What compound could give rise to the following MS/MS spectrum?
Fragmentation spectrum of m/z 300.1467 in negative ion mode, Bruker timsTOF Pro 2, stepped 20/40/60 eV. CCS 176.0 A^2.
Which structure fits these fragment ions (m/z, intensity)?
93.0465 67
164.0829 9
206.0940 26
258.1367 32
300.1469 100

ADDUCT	[M-H]-
NEUTRAL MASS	301.1539
PRECURSOR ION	C15H18N5O2-
FRAGMENTS	258.1367 C13H16N5O-, 206.0940 C10H12N3O2-, 164.0829 C8H10N3O-, 93.0465 C5H5N2-
FORMULA	C15H19N5O2
RDBE	9
GROUPS	amide
SMILES	Cc1nnc(CC2CCC(NC(=O)c3ccnnc3C)C2)o1
